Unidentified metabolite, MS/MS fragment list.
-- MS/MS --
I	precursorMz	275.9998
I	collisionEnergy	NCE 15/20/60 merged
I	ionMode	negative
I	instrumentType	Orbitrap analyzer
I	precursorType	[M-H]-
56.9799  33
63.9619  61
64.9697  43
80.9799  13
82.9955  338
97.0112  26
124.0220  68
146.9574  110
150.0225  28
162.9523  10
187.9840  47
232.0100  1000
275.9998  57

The [M-H]- assignment implies a neutral mass of 275.9998 + 1.0073 = 277.0071 Da.
The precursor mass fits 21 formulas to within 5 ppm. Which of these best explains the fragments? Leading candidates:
C11H8N3O2PS -1.5 ppm, 91%
C6H7ClF3N3O4 -2.3 ppm, 59%
C9H11NO5S2 -2.8 ppm, 100%
C7H5F2N5O3S -3.8 ppm, 89%
C7H11ClF2NO4P -4.2 ppm, 59%
m/z 146.9574 -> C4H3O2S2- (from C9H11NO5S2); no match within C11H8N3O2PS.
Note: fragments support C9H11NO5S2 best. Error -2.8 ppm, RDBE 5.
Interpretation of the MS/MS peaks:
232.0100 C8H10NO3S2-, loss of carbon dioxide (CO2)
187.9840 C6H6NO2S2-, loss of C3H4O3
146.9574 C4H3O2S2-, loss of C5H7NO3
82.9955 C4H3S-, loss of C5H7NO5S
64.9697 HO2S-, loss of C9H9NO3S
63.9619 O2S-, loss of C9H10NO3S
Identified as O=C(O)c1cc(S(=O)(=O)N2CCOCC2)cs1 (molecular formula C9H11NO5S2).
